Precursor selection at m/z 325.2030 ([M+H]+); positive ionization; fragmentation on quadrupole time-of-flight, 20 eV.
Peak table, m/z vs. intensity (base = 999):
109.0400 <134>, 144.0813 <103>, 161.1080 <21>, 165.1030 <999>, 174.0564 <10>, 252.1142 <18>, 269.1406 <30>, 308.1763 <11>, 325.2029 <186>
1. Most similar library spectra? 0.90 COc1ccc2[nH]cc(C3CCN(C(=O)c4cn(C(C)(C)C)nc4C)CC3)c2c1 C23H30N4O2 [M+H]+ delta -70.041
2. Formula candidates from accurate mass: C19H24N4O (+2.2 ppm), C12H21FN10 (+7.0 ppm), C15H30ClFN2O2 (-7.0 ppm); 24 CHNOPSFCl formulas within 10 ppm
3. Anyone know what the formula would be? C19H24N4O
4. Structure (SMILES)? CCC(C)n1ncc(C(=O)NCCc2c[nH]c3ccccc23)c1C
